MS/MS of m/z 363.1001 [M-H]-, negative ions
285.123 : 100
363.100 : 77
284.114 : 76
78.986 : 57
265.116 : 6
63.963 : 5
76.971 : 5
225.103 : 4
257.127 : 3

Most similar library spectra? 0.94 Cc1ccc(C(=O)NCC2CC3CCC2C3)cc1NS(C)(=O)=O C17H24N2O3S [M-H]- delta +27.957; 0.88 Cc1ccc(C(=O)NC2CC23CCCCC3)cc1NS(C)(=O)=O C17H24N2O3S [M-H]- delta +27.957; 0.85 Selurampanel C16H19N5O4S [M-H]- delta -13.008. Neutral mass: 364.1068. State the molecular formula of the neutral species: C15H19F3N2O3S. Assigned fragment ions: 285.123 C14H16F3N2O-, 284.114 C14H15F3N2O-, 78.986 CH3O2S-. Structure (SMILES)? Cc1ccc(C(=O)N2CCC(C(F)(F)F)CC2)cc1NS(C)(=O)=O. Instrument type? Bruker timsTOF Pro 2. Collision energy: 40 eV. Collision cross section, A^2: 181.8.
